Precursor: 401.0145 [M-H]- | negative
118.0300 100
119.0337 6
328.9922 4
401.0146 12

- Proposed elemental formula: C18H15BrN2O4
- Annotate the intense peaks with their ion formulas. 328.9922 C15H10BrN2O2-, 118.0300 C7H4NO-
- Which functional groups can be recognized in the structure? amide; nitrile; benzene ring; aryl bromide
- Canonical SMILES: CC(Oc1ccc(C#N)cc1)C(=O)Nc1cc2c(cc1Br)OCCO2
- Instrument: Bruker timsTOF Pro 2
- CE: stepped 20/40/60 eV
- Collision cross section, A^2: 188.3
